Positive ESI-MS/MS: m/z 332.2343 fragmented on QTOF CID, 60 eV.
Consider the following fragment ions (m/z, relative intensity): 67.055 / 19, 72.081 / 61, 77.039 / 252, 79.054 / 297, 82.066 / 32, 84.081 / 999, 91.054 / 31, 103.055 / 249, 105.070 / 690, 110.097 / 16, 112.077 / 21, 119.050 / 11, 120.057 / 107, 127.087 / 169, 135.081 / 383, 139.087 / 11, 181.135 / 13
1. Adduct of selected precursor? [M+H]+
2. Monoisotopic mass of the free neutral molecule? 331.2260
3. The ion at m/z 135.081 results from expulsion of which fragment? C10H19N3O
4. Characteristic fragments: 91.054 = benzyl/tropylium, 77.039 = phenyl
5. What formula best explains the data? C19H29N3O2
6. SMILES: COc1ccccc1C(C)NC(=O)N1CCCC1CN1CCCC1
